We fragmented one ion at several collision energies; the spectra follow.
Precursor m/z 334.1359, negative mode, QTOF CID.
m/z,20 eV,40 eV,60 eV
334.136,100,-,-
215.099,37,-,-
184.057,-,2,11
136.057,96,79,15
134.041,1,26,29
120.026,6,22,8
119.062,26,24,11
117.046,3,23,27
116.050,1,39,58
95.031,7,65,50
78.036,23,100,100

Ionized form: [M-H]-. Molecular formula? C20H18FN3O. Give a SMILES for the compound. CN(C(=O)Nc1ccccc1)C(c1ccc(F)cc1)c1cccnc1.
